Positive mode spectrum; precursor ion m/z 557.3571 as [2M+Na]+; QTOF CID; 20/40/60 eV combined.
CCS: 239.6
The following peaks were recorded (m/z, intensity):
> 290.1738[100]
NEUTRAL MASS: 267.1834
FORMULA: C15H25NO3
